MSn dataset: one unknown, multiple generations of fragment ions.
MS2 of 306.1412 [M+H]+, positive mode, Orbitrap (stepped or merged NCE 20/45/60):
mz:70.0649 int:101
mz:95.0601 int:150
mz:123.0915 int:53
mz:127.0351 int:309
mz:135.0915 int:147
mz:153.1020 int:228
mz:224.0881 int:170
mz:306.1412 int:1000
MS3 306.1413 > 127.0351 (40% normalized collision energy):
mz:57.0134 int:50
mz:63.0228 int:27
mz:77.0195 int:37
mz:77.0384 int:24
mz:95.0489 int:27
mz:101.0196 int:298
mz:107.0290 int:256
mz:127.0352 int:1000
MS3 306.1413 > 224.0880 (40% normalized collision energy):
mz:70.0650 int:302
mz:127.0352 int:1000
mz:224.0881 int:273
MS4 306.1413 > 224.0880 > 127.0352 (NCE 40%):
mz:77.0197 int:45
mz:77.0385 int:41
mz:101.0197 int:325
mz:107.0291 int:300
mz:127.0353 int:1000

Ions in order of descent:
C16H18F2N3O+ -(C9H13N3O)-> C7H5F2+
C16H18F2N3O+ -(C4H6N2)-> C12H12F2NO+ -(C5H7NO)-> C7H5F2+
Which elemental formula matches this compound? C16H17F2N3O
Structure, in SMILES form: Cc1cnn(CC2CN(C(=O)Cc3ccc(F)cc3F)C2)c1
Structure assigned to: 2-(2,4-difluorophenyl)-1-{3-[(4-methyl-1H-pyrazol-1-yl)methyl]azetidin-1-yl}ethan-1-one
